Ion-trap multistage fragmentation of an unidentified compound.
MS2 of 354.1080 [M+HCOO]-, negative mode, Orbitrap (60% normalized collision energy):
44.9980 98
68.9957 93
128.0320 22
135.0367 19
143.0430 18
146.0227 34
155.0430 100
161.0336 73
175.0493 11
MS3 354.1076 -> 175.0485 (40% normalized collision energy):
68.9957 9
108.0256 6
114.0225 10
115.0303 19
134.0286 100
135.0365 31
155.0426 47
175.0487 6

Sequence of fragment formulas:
C16H15F3N3O3- -(C9H9NO3)-> C7H6F3N2-
Composition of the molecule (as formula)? C15H14F3N3O. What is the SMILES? O=C(CNc1ccc(C(F)(F)F)cn1)NCc1ccccc1.
